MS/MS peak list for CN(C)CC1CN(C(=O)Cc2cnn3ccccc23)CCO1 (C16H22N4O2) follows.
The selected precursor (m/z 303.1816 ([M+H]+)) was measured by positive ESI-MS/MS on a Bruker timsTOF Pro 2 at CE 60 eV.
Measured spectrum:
(131.0608 1.00) C8H7N2+ / (104.0497 0.64) / (78.0335 0.27) C5H4N+ / (84.0806 0.05) C5H10N+
CCS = 164.5
